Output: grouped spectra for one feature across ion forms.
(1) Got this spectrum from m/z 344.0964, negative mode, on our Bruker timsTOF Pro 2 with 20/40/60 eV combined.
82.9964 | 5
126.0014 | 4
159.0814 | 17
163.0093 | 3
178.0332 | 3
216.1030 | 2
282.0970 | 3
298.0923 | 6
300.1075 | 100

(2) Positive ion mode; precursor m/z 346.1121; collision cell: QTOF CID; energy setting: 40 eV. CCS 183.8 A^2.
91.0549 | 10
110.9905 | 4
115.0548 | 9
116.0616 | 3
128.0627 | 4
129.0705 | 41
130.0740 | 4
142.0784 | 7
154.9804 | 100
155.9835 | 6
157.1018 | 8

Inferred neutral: 345.1037 from 344.0964 as [M-H]-; 345.1048 from 346.1121 as [M+H]+
formula: C18H19NO4S
fragments: from the [M+H]+ precursor, 157.1018 C12H13+; 154.9804 C6H3O3S+; 129.0705 C10H9+; 115.0548 C9H7+; 91.0549 C7H7+
smiles: O=C(NCC1(CO)CCC1c1ccccc1)c1csc(C(=O)O)c1
